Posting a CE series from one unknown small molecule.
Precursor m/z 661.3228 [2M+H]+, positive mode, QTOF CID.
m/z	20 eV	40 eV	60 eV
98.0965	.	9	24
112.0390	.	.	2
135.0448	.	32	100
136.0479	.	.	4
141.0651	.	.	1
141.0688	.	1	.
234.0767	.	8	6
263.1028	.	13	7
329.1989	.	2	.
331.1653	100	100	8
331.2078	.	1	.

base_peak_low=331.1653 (C18H23N2O4+); base_peak_high=135.0448 (C8H7O2+)
Fragments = 331.1653 C18H23N2O4+, 263.1028 C13H15N2O4+, 135.0448 C8H7O2+, 98.0965 C6H12N+
Formula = C18H22N2O4
Name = N-[(1,3-dioxaindan-4-yl)methyl]-1-cyclopentyl-5-oxopyrrolidine-3-carboxamide
Smiles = O=C(NCc1cccc2c1OCO2)C1CC(=O)N(C2CCCC2)C1
